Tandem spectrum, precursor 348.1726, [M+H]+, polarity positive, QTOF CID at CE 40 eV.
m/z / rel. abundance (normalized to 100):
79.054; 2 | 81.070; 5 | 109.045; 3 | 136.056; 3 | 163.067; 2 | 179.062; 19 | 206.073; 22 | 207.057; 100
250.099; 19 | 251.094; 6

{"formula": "C18H22FN3O3", "smiles": "O=C1NCCN1c1ccc(F)c(C(=O)N2CCOCC23CCCC3)c1"}
